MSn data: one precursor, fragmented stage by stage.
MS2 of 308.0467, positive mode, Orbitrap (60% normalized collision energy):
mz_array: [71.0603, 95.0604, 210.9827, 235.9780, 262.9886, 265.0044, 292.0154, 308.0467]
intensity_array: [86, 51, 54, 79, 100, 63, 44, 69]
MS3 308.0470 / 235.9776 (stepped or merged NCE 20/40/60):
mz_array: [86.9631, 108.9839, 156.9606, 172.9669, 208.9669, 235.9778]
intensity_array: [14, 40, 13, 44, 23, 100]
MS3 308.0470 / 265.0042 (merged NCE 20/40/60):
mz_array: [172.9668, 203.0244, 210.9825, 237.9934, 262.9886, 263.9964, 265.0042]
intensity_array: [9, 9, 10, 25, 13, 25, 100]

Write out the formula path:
C13H12Cl2N5+, minus C2H5N gives C11H7Cl2N4+
{"adduct": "[M+H]+", "formula": "C13H11Cl2N5", "smiles": "CN(C)c1ncnc2c1cnn2-c1ccc(Cl)c(Cl)c1"}
